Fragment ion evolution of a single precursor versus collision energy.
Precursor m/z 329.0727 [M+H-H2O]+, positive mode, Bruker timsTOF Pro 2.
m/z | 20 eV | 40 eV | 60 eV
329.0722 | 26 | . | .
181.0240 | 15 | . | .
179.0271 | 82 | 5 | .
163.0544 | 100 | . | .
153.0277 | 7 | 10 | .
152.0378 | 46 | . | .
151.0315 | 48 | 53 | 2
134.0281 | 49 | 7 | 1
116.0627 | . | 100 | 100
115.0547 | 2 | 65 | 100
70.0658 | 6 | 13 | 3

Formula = C14H19ClN2O4S
Smiles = O=C(O)C(CNS(=O)(=O)N1CCCC1)Cc1ccc(Cl)cc1
